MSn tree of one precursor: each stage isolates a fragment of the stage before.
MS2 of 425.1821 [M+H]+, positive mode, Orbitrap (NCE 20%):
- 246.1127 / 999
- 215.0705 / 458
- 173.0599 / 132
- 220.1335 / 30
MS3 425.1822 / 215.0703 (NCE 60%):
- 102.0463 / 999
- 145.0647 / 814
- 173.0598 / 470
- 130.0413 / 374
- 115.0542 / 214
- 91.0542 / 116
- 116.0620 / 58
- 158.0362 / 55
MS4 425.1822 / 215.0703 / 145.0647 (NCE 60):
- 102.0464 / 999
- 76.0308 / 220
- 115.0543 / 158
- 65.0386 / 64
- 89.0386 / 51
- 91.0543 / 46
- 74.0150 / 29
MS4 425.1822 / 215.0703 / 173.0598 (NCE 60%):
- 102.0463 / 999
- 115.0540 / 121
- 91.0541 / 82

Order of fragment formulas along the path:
C22H25N4O5+, minus C9H14N4O2 gives C13H11O3+, minus C3H2O2 gives C10H9O+
C22H25N4O5+, minus C9H14N4O2 gives C13H11O3+, minus C2H2O gives C11H9O2+
Formula	C22H24N4O5
Smiles	COc1ccc(C2C(C(=O)Nc3cccc(C(=O)NC(N)=O)c3)CCC(=O)N2C)cc1
